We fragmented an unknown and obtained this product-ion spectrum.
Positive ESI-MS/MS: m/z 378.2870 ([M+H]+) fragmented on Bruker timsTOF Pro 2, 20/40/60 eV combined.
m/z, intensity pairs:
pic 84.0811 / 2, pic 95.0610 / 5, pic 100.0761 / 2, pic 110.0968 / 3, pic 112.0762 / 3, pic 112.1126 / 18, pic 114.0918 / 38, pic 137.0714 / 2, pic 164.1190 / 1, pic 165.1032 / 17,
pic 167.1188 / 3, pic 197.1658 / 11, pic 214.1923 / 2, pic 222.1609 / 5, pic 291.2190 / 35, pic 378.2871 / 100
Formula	C20H35N5O2
Smiles	Cn1cc(C2OCCCC2NC2CCN(CCN3CCOCC3)CC2)cn1
